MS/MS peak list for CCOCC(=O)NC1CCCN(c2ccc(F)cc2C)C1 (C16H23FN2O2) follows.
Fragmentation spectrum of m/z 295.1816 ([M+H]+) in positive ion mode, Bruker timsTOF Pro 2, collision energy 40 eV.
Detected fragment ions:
109.0453	3	C7H6F+
124.0564	2	C7H7FN+
135.0480	2	C8H6FN+
136.0562	20	C8H7FN+
138.0721	6	C8H9FN+
148.0560	3	C9H7FN+
149.0636	5	C9H8FN+
150.0714	6	C9H9FN+
162.0721	3	C10H9FN+
164.0877	22	C10H11FN+
170.1181	5	C9H16NO2+
176.0876	3	C11H11FN+
177.0954	14	C11H12FN+
190.1033	6	C12H13FN+
192.1190	100	C12H15FN+
Collision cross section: 169.9
